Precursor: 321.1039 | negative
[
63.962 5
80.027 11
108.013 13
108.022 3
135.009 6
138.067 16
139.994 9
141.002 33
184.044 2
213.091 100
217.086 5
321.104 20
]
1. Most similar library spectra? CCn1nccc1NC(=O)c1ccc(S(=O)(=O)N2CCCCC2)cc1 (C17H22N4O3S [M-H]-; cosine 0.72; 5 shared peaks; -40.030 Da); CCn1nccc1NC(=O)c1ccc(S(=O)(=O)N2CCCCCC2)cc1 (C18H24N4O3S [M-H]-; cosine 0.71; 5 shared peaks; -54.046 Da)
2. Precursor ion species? [M-H]-
3. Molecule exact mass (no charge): 322.1100
4. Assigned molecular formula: C14H18N4O3S
5. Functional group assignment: amide; sulfonamide; benzene ring; pyrazole
6. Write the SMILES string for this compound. Cc1cc(NC(=O)c2ccc(S(=O)(=O)N(C)C)cc2)n(C)n1
7. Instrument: Orbitrap ID-X
8. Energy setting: 45% (normalized)
